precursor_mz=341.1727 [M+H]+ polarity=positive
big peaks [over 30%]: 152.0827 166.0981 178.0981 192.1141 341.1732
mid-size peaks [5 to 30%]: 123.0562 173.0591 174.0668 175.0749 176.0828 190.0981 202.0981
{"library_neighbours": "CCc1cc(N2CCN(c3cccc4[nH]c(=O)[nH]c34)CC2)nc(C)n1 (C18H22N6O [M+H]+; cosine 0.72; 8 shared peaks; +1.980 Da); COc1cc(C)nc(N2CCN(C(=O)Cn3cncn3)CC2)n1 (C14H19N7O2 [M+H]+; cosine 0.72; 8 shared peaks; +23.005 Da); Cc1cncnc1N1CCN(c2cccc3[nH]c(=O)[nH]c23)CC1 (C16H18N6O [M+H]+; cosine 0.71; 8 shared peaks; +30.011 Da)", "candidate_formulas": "C17H20N6O2 (+1.9 ppm), C22H25FS (-2.0 ppm), C13H26ClFN4O3 (-6.8 ppm), C18H25FO5 (-9.3 ppm); 50 CHNOPSFCl formulas within 10 ppm", "formula": "C17H20N6O2", "smiles": "COc1nc(C)cc(N2CCN(c3cccc4[nH]c(=O)[nH]c34)CC2)n1", "instrument": "Bruker timsTOF Pro 2", "collision_energy": "40 eV", "ccs": "188.8"}
